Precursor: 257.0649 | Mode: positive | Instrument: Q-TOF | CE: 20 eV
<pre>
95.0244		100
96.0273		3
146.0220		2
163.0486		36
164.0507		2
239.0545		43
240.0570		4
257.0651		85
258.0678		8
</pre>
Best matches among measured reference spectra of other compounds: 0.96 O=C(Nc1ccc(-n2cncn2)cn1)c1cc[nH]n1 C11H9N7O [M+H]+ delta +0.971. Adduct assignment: [M+H]+. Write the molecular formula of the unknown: C10H7F3N4O. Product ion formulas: 239.0545 C10H6F3N4+, 163.0486 C6H6F3N2+, 95.0244 C4H3N2O+. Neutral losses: H2O (water) to 239.0545. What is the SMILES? O=C(Nc1cc(C(F)(F)F)ccn1)c1cc[nH]n1.
